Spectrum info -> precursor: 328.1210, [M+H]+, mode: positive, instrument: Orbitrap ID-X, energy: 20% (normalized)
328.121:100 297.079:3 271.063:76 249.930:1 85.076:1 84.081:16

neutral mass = 327.1138
formula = C18H18ClN3O
fragments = 271.063 C15H12ClN2O+; 84.081 C5H10N+
name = loxapine
smiles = CN1CCN(C2=Nc3ccccc3Oc3ccc(Cl)cc32)CC1
